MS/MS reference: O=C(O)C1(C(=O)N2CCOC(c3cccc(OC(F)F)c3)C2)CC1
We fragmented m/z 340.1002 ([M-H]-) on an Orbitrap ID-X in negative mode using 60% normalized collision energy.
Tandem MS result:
mz,intensity
246.113,49
185.041,27
165.035,20
147.024,2
145.029,4
137.040,9
135.044,20
121.029,5
119.030,3
117.034,26
85.029,100
